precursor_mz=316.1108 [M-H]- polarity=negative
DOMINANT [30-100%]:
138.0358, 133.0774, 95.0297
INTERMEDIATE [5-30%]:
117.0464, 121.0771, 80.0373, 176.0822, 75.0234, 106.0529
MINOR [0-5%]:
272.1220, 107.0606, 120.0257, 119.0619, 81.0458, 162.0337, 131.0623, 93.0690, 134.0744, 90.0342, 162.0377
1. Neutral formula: C16H16FN3O3
2. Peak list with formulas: 138.0358 C7H5FNO-, 133.0774 C8H9N2-, 95.0297 C6H4F-
3. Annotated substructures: carboxylic acid, amide, benzene ring, piperidine, pyrazole, aryl fluoride
4. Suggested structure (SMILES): O=C(O)c1cn[nH]c1C1CCCCN1C(=O)c1cccc(F)c1
5. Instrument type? Bruker timsTOF Pro 2
6. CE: 40 eV
7. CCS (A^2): 169.3
